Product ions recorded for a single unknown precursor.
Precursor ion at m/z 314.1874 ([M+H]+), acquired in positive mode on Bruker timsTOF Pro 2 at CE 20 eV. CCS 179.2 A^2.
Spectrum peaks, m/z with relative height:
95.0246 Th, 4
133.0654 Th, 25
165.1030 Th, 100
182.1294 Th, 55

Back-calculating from [M+H]+, 314.1874 - 1.0073 yields a neutral mass of 313.1801 Da.
Mass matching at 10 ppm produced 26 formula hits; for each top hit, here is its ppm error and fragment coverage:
C15H24FN3O3 -0.1 ppm, 100%
C11H23N9S +1.3 ppm, 100%
C18H23N3O2 +3.5 ppm, 100%
C13H24ClN7 +6.2 ppm, 100%
While C18H23N3O2 and C11H23N9S explain an equal share of the peaks, the assignment goes to C18H23N3O2 (+3.5 ppm, RDBE 9).
Explained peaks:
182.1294 C9H16N3O+, loss of C9H8O
165.1030 C9H13N2O+, loss of C9H11NO
133.0654 C9H9O+, loss of C9H15N3O
95.0246 C4H3N2O+, loss of C14H21NO
Bond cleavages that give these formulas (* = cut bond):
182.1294 *NC(=O)c1ccn(C(CC)CC)n1
165.1030 *C(=O)c1ccn(C(CC)CC)n1
133.0654 *C1c2ccccc2CC1O
95.0246 *C(=O)c1ccn(*)n1
Pretty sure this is CCC(CC)n1ccc(C(=O)NC2c3ccccc3CC2O)n1 - formula checks out as C18H23N3O2.
